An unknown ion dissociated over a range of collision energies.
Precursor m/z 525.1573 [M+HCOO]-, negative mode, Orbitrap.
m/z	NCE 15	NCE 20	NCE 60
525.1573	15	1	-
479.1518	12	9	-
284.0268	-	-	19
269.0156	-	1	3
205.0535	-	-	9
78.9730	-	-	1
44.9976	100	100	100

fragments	479.1518 C22H28ClN4O4S-, 284.0268 C11H11ClN3O2S-
formula	C22H29ClN4O4S
smiles	C1COC(CNC(=O)C2CCN(S(=O)(=O)c3c(C)nn(-c4ccc(Cl)cc4)c3C)CC2)C1
name	1-{[1-(4-CHLOROPHENYL)-3,5-DIMETHYL-1H-PYRAZOL-4-YL]SULFONYL}-N-[(OXOLAN-2-YL)METHYL]PIPERIDINE-4-CARBOXAMIDE
